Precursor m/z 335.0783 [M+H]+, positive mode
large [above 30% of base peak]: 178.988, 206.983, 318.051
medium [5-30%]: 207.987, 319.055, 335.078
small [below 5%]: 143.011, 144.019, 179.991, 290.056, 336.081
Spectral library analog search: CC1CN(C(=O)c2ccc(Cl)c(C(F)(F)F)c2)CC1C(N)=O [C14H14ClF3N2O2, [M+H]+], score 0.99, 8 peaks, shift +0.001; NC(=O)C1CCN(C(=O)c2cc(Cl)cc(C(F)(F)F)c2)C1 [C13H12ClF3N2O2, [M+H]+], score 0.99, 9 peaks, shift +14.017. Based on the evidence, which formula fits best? C14H14ClF3N2O2. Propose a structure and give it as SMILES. CC1CN(C(=O)c2cc(Cl)cc(C(F)(F)F)c2)CC1C(N)=O. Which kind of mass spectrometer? Bruker timsTOF Pro 2. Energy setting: 20/40/60 eV combined.
